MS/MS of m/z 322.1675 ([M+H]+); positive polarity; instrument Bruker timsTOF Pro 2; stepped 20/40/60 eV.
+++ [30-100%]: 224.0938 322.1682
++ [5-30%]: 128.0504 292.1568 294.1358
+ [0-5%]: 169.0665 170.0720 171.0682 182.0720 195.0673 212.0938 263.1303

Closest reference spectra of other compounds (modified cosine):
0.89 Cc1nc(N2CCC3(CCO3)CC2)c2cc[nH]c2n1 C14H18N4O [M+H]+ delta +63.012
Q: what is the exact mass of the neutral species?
321.1590
Molecular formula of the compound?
C18H19N5O
Fragment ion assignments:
294.1358 C16H16N5O+, 292.1568 C17H18N5+, 224.0938 C12H10N5+
Notes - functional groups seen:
benzene ring; piperidine; pyrimidine
Predicted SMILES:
C1CN(c2cc(-c3ccccc3)nc3ncnn23)CCC12CCO2
